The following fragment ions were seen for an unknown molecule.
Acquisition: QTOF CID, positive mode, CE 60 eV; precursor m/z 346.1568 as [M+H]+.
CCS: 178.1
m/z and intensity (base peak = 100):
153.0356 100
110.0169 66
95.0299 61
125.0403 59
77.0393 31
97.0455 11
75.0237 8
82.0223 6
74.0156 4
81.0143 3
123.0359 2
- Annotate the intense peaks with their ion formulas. 153.0356 C8H6FO2+, 125.0403 C7H6FO+, 97.0455 C6H6F+, 95.0299 C6H4F+, 82.0223 C5H3F+
- Product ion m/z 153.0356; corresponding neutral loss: C10H15N3O
- Chemical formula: C18H20FN3O3
- Rings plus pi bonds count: 10
- Deduced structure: COc1cccc(C(=O)N2CC3CCCC3(c3nnc(C)o3)C2)c1F
